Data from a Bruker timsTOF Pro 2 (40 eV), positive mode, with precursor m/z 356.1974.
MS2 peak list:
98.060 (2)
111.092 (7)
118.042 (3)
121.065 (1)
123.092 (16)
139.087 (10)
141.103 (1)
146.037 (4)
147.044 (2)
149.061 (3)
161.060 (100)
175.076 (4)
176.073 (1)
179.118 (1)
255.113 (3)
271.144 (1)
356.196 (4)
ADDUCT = [M+H]+
FORMULA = C20H25N3O3
SMILES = COc1ccc2oc(CNC3CCOC3c3c(C)nn(C)c3C)cc2c1
NAME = (2R,3S)-N-[(5-methoxy-1-benzofuran-2-yl)methyl]-2-(1,3,5-trimethyl-1H-pyrazol-4-yl)oxolan-3-amine
